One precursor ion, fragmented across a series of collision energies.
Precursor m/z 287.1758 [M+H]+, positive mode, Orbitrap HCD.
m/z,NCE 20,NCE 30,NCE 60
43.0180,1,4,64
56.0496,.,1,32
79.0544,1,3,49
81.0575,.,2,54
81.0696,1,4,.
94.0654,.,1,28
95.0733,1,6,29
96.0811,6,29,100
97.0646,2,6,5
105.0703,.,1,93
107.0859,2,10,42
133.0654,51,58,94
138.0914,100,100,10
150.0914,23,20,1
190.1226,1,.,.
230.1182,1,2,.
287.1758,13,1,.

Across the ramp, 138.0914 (C8H12NO+) is the base peak at the low end and 96.0811 (C6H10N+) at the high end.
FRAGMENTS: 150.0914 C9H12NO+; 138.0914 C8H12NO+; 133.0654 C9H9O+; 107.0859 C8H11+; 105.0703 C8H9+; 96.0811 C6H10N+; 95.0733 C6H9N+; 94.0654 C6H8N+
FORMULA: C17H22N2O2
SMILES: CCC(NC(=O)c1ccc(C)cc1C)c1c(C)noc1C
